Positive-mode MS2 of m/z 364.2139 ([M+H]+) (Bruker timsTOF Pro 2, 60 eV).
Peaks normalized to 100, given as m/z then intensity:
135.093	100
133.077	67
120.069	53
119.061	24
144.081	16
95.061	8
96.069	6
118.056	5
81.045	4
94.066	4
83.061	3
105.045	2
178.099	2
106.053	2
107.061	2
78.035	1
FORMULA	C21H25N5O
GROUPS	urea, benzene ring, indole, imidazole
SMILES	c1ccc2cc3n(c2c1)CCCN(C(=O)NC(c1nccn1C)C1CC1)C3
